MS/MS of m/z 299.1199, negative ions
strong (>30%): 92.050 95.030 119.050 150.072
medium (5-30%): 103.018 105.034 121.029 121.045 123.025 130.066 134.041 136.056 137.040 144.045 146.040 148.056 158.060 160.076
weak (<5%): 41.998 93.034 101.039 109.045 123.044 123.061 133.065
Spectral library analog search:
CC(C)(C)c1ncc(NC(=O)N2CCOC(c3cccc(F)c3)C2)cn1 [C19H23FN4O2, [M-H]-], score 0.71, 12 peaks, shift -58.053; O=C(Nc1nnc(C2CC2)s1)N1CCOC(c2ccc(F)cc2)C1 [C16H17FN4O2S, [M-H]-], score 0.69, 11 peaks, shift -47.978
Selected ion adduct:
[M-H]-
MONOISOTOPIC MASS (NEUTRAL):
300.1274
Which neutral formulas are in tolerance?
C17H17FN2O2 (-0.8 ppm), C9H19ClF2N6O (-1.7 ppm), C12H20F4N2S (-3.9 ppm), C13H26Cl2O3 (+4.3 ppm); 20 CHNOPSFCl formulas within 5 ppm
What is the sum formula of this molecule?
C17H17FN2O2
Proposed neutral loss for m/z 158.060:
C7H8FNO
Contained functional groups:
urea, benzene ring, morpholine, aryl fluoride
Structure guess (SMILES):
O=C(Nc1ccccc1)N1CCOC(c2ccc(F)cc2)C1
MS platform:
Orbitrap ID-X
Which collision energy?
60% (normalized)
